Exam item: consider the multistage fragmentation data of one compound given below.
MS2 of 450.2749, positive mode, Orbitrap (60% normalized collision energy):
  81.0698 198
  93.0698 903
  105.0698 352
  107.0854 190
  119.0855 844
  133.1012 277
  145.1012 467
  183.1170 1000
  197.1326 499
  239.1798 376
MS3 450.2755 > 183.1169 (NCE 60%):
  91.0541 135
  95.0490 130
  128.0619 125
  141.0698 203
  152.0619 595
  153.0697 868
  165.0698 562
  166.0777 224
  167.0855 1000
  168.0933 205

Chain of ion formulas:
C27H36N3O3+ -(C13H21N3O3)-> C14H15+
Question: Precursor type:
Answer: [M+H]+
Question: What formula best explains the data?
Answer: C27H35N3O3
Question: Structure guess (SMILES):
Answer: Cc1ccc(C23CC4CC(CC(C(=O)N5CCC6(CC5)NC(=O)N(C)C6=O)(C4)C2)C3)cc1C
